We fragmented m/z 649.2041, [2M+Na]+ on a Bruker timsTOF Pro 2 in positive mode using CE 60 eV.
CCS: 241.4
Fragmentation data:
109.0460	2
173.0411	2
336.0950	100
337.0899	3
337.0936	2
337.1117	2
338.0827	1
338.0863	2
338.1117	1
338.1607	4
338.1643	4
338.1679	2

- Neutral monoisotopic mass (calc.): 313.1072
- What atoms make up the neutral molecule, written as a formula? C11H18F3N3O2S
- Substructures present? sulfonamide; imidazole; trifluoromethyl
- 2D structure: CCN(CCC(F)(F)F)S(=O)(=O)c1cn(C(C)C)cn1
